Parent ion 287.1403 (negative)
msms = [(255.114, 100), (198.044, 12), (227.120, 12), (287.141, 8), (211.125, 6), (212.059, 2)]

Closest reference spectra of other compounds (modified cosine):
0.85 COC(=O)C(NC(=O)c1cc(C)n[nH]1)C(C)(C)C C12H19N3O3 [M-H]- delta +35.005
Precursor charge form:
[M-H]-
Based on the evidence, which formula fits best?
C16H20N2O3
Loss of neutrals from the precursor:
CH4O (methanol) to 255.114
SMILES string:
COC(=O)C(CC(C)C)NC(=O)c1cc2ccccc2[nH]1
Which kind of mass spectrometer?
Bruker timsTOF Pro 2
Which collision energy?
20 eV
CCS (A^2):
177.2
